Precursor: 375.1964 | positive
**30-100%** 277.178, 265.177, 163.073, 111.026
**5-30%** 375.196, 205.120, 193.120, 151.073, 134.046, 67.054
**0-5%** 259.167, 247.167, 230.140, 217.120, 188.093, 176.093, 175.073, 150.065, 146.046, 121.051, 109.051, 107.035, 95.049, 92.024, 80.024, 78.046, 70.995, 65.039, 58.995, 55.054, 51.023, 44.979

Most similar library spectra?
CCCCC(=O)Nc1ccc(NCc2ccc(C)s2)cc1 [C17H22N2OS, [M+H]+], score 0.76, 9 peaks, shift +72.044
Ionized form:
[M+H]+
Neutral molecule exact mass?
374.1889
Provide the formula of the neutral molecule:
C18H26N6OS
Label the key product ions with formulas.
277.178 C13H21N6O+, 265.177 C12H21N6O+, 111.026 C6H7S+
Write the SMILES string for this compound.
CCCn1cnc2c(NCc3ccc(C)s3)nc(NC(CC)CO)nc21
Compound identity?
GV-58
Instrument:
Orbitrap ID-X, MSn scans merged into one pseudo-MS2
Energy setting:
merged NCE 20/30/40/60
